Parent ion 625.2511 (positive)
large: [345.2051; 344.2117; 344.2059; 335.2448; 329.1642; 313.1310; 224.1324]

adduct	[2M+H]+
formula	C16H16N4O3
fragments	313.1310 C16H17N4O3+
rdbe	11
instrument	Bruker timsTOF Pro 2
collision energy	20 eV
ccs	247.3
